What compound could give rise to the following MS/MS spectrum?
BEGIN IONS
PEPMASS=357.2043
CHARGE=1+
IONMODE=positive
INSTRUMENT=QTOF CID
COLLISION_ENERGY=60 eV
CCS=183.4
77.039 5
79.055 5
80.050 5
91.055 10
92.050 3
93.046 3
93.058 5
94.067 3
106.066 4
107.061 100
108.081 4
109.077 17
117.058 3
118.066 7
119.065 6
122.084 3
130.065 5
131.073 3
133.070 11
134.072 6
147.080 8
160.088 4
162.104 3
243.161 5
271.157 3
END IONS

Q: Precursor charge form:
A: [M+H]+
Q: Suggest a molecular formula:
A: C18H24N6O2
Q: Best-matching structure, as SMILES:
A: COCc1n[nH]c(C2CN(C(=O)c3cc(C)nc(C)n3)CC2C2CC2)n1
